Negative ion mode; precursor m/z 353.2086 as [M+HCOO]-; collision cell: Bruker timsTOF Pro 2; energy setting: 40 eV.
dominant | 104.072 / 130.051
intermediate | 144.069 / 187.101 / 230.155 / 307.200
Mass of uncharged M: 308.2100. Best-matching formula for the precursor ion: C18H29N2O5-. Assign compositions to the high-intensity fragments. 307.200 C17H27N2O3-, 130.051 C5H8NO3-, 104.072 C4H10NO2-. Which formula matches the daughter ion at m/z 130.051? C5H8NO3-. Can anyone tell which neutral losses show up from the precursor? CH2O2 (formic acid from the adduct) to 307.200. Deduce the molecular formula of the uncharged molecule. C17H28N2O3. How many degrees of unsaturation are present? 5. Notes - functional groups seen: alcohol; methoxy; urea; benzene ring. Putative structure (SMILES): CC(C)(C)C(NC(=O)NCC(O)COC)c1ccccc1C.
